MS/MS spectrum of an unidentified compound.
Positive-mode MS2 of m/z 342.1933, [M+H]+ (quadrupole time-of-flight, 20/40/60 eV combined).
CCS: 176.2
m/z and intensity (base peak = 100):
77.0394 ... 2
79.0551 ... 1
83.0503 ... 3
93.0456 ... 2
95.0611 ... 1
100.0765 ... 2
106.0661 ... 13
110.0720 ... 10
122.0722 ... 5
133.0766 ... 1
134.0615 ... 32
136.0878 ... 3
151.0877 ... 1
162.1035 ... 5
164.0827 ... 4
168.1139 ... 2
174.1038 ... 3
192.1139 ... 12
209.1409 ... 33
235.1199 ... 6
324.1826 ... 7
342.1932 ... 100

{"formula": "C18H23N5O2", "smiles": "Cc1nccc(NC2COCCC2NC(=O)Cc2cnccc2C)n1"}
